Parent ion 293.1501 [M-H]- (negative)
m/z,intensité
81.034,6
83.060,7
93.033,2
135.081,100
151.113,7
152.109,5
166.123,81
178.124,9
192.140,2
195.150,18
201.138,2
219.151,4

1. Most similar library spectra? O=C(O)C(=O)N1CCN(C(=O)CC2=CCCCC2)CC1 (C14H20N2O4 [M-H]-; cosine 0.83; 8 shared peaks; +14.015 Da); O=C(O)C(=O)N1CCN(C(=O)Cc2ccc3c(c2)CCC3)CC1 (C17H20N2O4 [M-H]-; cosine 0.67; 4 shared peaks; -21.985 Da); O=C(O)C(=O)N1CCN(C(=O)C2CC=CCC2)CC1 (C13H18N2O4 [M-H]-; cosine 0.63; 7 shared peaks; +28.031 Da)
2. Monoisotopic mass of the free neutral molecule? 294.1580
3. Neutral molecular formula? C15H22N2O4
4. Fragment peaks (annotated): 195.150 C11H19N2O-; 178.124 C11H16NO-; 166.123 C10H16NO-; 151.113 C10H15O-; 135.081 C9H11O-
5. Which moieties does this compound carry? carboxylic acid; amide; piperazine
6. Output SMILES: C1CC2CC1C(CC(=O)N1CCN(C(=O)C(=O)O)CC1)C2
7. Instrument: Bruker timsTOF Pro 2
8. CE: 60 eV
9. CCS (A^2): 182.3
